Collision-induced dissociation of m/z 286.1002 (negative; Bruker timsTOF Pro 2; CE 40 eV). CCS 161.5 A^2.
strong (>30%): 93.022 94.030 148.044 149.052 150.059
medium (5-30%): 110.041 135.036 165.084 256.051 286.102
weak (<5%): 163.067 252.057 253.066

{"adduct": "[M-H]-", "formula": "C15H14FN3O2", "fragments": "150.059 C8H7FN2-, 94.030 C5H4NO-, 93.022 C5H3NO-", "smiles": "CN1CCN(C(=O)c2ncccc2O)c2ccc(F)cc21"}
